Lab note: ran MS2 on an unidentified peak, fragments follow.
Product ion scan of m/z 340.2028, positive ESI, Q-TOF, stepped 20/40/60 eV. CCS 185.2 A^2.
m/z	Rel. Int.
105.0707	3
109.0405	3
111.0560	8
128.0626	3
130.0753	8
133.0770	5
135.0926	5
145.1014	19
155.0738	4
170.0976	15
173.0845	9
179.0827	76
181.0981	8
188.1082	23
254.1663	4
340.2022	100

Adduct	[M+H]+
Formula	C20H25N3O2
Groups	amide, benzene ring, imidazole
Smiles	Cc1cc(C)c2c(c1)CN(C(=O)C1CCOC1c1nccn1C)CC2
Name	5,7-dimethyl-2-[(2R,3R)-2-(1-methyl-1H-imidazol-2-yl)oxolane-3-carbonyl]-1,2,3,4-tetrahydroisoquinoline
